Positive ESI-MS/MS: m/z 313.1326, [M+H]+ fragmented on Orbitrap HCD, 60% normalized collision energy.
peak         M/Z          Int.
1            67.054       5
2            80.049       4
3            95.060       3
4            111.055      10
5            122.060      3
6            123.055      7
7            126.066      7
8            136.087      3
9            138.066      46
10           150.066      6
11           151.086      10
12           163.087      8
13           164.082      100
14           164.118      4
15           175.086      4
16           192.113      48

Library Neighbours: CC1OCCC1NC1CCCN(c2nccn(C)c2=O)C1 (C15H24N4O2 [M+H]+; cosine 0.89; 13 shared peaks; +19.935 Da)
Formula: C13H20N4O3S
Fragments: 192.113 C10H14N3O+; 164.082 C8H10N3O+; 163.087 C9H11N2O+; 151.086 C8H11N2O+; 138.066 C6H8N3O+; 126.066 C5H8N3O+; 123.055 C6H7N2O+; 111.055 C5H7N2O+
Groups: sulfonamide, piperidine
Smiles: Cn1ccnc(N2CCCC(NS(=O)(=O)C3CC3)C2)c1=O
